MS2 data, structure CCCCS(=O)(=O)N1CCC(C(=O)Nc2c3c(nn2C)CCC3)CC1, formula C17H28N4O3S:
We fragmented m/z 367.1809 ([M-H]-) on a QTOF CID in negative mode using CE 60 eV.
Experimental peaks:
63.9625 (10, O2S-), 78.9734 (81, HNO2S-), 79.9814 (100, H2NO2S-), 107.0614 (12, C6H7N2-), 108.0568 (5, C5H6N3-), 121.0643 (28), 134.0728 (19, C7H8N3-), 136.0439 (57, C4H10NO2S-), 136.0882 (100, C7H10N3-), 148.0499 (12, C7H6N3O-), 245.1436 (14), 247.1567 (84, C13H19N4O-)
CCS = 190.7
